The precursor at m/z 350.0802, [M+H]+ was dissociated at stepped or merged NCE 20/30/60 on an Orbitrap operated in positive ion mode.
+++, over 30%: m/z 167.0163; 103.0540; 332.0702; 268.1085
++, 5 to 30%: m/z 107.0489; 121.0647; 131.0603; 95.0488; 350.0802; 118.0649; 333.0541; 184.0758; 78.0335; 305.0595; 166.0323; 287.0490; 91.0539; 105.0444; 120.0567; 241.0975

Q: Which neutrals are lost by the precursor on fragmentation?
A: H2O (water) to 332.0702
Q: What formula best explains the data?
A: C15H15N3O5S
Q: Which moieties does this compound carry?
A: carboxylic acid, amide, sulfonamide, benzene ring, pyridine
Q: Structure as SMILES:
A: NS(=O)(=O)c1ccc(CCNC(=O)c2ccnc(C(=O)O)c2)cc1
